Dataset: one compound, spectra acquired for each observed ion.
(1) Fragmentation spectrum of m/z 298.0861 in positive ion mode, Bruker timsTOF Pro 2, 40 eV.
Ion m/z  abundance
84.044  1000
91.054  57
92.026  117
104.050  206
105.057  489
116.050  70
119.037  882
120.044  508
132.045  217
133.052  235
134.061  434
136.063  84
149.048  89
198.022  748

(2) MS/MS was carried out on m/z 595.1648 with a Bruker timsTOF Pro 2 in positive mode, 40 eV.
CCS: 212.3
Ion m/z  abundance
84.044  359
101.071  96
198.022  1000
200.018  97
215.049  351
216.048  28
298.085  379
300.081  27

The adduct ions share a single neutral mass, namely 297.0788 from 298.0861 as [M+H]+, 297.0788 from 595.1648 as [2M+H]+.
Question: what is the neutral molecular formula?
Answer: C12H15N3O4S
Question: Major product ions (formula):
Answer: from the [M+H]+ precursor, 198.022 C8H8NO3S+; 120.044 C7H6NO+; 119.037 C7H5NO+; 105.057 C7H7N+; 84.044 C4H6NO+
Question: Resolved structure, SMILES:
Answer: CS(=O)(=O)Nc1ccccc1C(=O)NC1CNC(=O)C1
